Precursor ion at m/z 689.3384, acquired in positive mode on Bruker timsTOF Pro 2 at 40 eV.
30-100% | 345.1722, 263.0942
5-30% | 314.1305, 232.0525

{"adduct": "[2M+H]+", "formula": "C18H21FN4O2", "fragments": "345.1722 C18H22FN4O2+; 314.1305 C17H17FN3O2+; 263.0942 C12H12FN4O2+", "smiles": "CNC(=O)c1cc(NC(=O)c2cnn(C3CCCCC3)c2)ccc1F"}
